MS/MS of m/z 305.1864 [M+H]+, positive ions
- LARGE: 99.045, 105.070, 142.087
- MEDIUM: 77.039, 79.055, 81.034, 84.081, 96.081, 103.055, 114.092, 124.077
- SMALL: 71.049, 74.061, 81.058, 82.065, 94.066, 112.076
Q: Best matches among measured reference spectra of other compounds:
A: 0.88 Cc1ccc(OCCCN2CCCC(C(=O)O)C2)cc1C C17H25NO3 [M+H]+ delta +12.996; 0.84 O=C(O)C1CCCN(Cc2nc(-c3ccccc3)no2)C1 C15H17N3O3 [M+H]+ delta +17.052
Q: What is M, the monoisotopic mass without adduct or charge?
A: 304.1787
Q: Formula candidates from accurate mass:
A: C17H24N2O3 (+1.4 ppm), C11H25N6O2P (+4.8 ppm), C10H21FN8O2 (+6.5 ppm), C17H27ClF2 (+7.2 ppm), C17H24F4 (-7.5 ppm); 15 CHNOPSFCl formulas within 10 ppm
Q: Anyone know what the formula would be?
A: C17H24N2O3
Q: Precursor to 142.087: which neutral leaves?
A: C10H13NO
Q: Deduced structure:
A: Cc1ccccc1CN(C)C(=O)CN1CCCC(C(=O)O)C1
Q: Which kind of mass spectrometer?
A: Bruker timsTOF Pro 2
Q: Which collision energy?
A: 60 eV
Q: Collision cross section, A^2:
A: 174.7
